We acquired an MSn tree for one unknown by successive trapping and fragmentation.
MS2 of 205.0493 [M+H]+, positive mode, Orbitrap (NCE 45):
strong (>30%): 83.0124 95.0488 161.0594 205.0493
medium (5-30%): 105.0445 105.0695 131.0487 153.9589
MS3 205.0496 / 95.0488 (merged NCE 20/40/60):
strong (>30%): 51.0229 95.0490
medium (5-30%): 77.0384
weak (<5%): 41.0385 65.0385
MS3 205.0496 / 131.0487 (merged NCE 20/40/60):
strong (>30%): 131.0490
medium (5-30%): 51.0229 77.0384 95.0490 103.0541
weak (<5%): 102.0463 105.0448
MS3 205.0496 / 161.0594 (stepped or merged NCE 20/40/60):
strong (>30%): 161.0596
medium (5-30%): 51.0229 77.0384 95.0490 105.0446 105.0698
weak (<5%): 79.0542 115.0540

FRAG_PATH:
C11H9O4+, minus C2H2O3 gives C9H7O+
C11H9O4+, minus CO2 gives C10H9O2+
Predicted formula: C11H8O4. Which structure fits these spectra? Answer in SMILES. Cc1c(C(=O)O)oc2ccccc2c1=O.
